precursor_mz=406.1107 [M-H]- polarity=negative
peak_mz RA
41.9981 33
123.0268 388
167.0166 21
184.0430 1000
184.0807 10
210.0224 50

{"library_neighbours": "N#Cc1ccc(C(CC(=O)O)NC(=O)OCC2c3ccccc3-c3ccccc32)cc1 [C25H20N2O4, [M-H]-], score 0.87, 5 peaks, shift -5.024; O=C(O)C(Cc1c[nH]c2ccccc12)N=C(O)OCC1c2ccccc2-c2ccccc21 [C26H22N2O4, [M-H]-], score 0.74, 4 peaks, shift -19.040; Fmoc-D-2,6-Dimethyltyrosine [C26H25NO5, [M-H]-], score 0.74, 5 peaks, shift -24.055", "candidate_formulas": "C18H21F4NO3S (+0.4 ppm), C10H24Cl2FN9OS (-1.4 ppm), C23H18FNO5 (+2.6 ppm), C23H21NO4S (-2.8 ppm), C16H27ClN3O3PS (-4.8 ppm); 78 CHNOPSFCl formulas within 5 ppm", "formula": "C23H21NO4S", "diagnostic_ions": "41.9981 = cyanate", "smiles": "O=C(O)CC(Cc1cccs1)NC(=O)OCC1c2ccccc2-c2ccccc21", "instrument": "Orbitrap ID-X", "collision_energy": "20% (normalized)"}
